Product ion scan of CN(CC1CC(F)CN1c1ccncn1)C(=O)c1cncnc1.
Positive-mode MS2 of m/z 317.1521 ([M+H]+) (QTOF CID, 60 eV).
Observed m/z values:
| m/e | Abundance |
| ----- | ----- |
| 79.0298 | 86 |
| 80.0502 | 15 |
| 81.0449 | 6 |
| 82.0662 | 29 |
| 92.0500 | 7 |
| 94.0529 | 8 |
| 96.0559 | 11 |
| 106.0654 | 11 |
| 107.0243 | 100 |
| 108.0559 | 14 |
| 116.0502 | 10 |
| 119.0612 | 8 |
| 120.0562 | 41 |
| 132.0561 | 18 |
| 133.0760 | 20 |
| 134.0734 | 7 |
| 146.0717 | 25 |
| 158.0720 | 7 |
| 160.0876 | 54 |
| 180.0941 | 9 |
